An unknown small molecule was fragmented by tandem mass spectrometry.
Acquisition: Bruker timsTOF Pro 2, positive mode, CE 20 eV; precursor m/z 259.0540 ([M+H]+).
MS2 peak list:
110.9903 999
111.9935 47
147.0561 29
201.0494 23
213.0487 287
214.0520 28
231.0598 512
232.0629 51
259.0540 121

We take [M+H]+, so the intact neutral weighs 259.0540 - 1.0073 = 258.0467 Da.
34 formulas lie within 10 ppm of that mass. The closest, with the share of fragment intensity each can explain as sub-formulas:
C13H10N2O2S +1.6 ppm, 94%
C7H16Cl2N4S -2.1 ppm, 52%
C10H11FN2O3S -2.8 ppm, 81%
C11H15O3PS -4.8 ppm, 52%
C8H10F4N2OS +6.7 ppm, 55%
Note: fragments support C13H10N2O2S best. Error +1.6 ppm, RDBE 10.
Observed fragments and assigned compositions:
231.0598 C12H11N2OS+, loss of carbon monoxide (CO)
213.0487 C12H9N2S+, loss of CH2O2
110.9903 C5H3OS+, loss of C8H8N2O
Substructure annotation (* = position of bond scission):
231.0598 *CN(C(=O)c1cccs1)c1ccccc1N*
110.9903 *C(=O)c1cccs1
Pretty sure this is c12ccccc1NC(=O)CN2C(=O)c1cccs1 - formula checks out as C13H10N2O2S.
